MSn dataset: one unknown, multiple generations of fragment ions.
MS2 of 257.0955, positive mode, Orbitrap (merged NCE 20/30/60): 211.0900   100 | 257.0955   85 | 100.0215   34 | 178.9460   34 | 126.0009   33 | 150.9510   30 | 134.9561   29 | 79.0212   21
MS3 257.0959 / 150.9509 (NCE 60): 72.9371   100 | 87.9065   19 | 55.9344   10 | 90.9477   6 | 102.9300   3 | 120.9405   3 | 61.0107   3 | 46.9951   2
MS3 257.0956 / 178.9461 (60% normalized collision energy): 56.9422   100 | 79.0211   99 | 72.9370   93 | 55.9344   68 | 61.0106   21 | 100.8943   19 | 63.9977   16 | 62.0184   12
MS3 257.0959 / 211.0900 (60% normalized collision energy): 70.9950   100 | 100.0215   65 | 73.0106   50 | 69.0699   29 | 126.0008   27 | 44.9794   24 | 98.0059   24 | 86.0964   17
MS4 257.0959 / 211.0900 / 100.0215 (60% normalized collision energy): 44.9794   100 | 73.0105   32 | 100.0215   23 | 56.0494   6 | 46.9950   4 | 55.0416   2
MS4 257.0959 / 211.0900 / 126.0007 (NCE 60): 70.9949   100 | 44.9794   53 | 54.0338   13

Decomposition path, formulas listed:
C11H17N2O3S+, minus CH2O2 gives C10H15N2OS+, minus C6H9NO gives C4H6NS+
C11H17N2O3S+, minus CH2O2 gives C10H15N2OS+, minus C5H11N gives C5H4NOS+
Adduct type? [M+H]+
What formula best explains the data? C11H16N2O3S
Give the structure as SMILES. Cc1ncsc1C(=O)NC(C(=O)O)C(C)(C)C
